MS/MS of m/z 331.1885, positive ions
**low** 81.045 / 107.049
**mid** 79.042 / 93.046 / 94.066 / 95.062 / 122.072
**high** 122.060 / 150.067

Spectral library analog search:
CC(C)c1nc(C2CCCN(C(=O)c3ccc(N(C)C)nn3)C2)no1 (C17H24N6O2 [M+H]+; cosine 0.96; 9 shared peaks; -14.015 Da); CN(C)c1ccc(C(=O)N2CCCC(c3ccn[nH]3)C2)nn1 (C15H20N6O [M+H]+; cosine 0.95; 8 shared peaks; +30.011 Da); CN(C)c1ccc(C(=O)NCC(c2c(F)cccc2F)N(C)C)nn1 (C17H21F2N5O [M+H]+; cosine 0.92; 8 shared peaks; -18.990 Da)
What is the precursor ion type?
[M+H]+
Formula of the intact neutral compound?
C16H22N6O2
Which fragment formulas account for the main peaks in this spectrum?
150.067 C7H8N3O+, 122.060 C7H8NO+, 94.066 C6H8N+
Identify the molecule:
6-[3-(5-ethyl-1,2,4-oxadiazol-3-yl)piperidine-1-carbonyl]-N,N-dimethylpyridazin-3-amine
Please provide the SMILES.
CCc1nc(C2CCCN(C(=O)c3ccc(N(C)C)nn3)C2)no1
MS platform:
Bruker timsTOF Pro 2
Which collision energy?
40 eV
Collision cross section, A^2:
178.9
